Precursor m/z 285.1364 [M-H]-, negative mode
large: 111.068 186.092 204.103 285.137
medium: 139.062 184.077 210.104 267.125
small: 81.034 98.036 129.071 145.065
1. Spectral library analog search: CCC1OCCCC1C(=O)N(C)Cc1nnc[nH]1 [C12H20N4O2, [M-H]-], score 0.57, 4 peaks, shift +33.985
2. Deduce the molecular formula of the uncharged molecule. C15H18N4O2
3. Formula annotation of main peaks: 204.103 C12H14NO2-, 186.092 C12H12NO-, 111.068 C4H7N4-
4. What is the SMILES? c1(CN(C)C(=O)C2(O)CCc3ccccc3C2)nnc[nH]1
5. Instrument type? Bruker timsTOF Pro 2
6. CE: 20 eV
7. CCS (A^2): 166.8
